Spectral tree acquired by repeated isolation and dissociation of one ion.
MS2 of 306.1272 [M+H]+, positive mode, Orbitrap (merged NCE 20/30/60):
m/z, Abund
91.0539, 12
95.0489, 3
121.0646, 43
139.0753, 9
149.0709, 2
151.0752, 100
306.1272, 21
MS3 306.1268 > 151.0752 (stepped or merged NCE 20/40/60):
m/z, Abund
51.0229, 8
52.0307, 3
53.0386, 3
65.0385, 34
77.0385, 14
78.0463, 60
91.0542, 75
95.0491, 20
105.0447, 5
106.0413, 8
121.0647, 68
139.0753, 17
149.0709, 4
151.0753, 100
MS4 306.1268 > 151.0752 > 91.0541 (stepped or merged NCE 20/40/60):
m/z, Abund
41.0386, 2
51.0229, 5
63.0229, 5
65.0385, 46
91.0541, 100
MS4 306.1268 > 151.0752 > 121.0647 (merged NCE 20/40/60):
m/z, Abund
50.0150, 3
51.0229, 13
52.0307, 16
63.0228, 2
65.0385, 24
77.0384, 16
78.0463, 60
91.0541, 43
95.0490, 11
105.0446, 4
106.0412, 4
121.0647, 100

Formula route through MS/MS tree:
C15H20N3O2S+ -(C6H9N3S)-> C9H11O2+ -(C2H4O2)-> C7H7+
C15H20N3O2S+ -(C6H9N3S)-> C9H11O2+ -(CH2O)-> C8H9O+
Q: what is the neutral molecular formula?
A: C15H19N3O2S
Q: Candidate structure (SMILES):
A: Cc1cnc(SC)nc1NCc1ccc(OC)cc1OC
